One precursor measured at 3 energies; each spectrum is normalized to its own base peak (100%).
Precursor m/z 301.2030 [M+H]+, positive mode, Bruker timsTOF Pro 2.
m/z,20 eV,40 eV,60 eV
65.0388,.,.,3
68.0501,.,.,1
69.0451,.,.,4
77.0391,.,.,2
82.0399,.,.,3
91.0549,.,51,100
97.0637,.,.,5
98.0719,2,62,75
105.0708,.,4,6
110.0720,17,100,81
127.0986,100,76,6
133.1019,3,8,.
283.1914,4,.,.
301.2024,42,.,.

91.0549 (C7H7+) becomes the base peak at high energy, while 127.0986 (C5H11N4+) holds that role at low energy.
FRAGMENTS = 127.0986 C5H11N4+; 110.0720 C5H8N3+; 98.0719 C4H8N3+; 91.0549 C7H7+
FORMULA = C17H24N4O
SMILES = CC(C)C(CC(=O)NCCc1nncn1C)c1ccccc1
NAME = 4-methyl-N-[2-(4-methyl-4H-1,2,4-triazol-3-yl)ethyl]-3-phenylpentanamide
